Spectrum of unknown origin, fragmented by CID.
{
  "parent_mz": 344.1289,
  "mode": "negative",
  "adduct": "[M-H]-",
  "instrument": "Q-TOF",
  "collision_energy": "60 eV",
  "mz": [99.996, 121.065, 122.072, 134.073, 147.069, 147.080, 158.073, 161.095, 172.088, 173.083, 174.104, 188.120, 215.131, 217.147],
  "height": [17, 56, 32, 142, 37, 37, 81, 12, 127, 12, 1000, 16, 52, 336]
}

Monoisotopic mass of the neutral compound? 345.1356. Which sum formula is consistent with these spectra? C17H20ClN5O. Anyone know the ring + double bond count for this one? 10. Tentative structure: O=C(c1cc(Cl)c[nH]1)N1CC(c2nc(C3CC3)n[nH]2)C(C2CC2)C1. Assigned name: 5-[(3R,4R)-1-(4-chloro-1H-pyrrole-2-carbonyl)-4-cyclopropylpyrrolidin-3-yl]-3-cyclopropyl-1H-1,2,4-triazole.
